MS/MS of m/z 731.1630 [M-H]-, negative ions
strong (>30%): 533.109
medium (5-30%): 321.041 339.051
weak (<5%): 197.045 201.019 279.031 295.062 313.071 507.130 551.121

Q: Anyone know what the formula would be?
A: C37H32O16
Q: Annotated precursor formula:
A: C37H31O16-
Q: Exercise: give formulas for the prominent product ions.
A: 533.109 C28H21O11-; 339.051 C18H11O7-; 321.041 C18H9O6-
Q: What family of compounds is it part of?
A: Phenylpropanoids and polyketides / 2-arylbenzofuran flavonoids
Q: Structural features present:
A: carboxylic acid, ester, phenol, methoxy, benzene ring
Q: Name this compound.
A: 9''-Methyl salvianolate B
Q: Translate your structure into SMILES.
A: COC(=O)C(Cc1ccc(O)c(O)c1)OC(=O)C1c2c(C=CC(=O)OC(Cc3ccc(O)c(O)c3)C(=O)O)ccc(O)c2OC1c1ccc(O)c(O)c1
Q: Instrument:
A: Orbitrap ID-X
Q: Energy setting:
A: NCE 20%
